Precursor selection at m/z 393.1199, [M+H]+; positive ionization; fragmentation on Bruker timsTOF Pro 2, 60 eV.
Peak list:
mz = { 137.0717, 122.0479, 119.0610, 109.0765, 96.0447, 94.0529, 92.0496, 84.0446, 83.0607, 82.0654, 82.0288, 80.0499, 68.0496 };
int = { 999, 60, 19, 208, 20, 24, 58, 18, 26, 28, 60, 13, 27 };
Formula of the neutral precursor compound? C18H18F2N4O2S
Proposed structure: CCc1nn(C)cc1C(=O)Nc1nc(-c2ccc(OC(F)F)cc2)c(C)s1
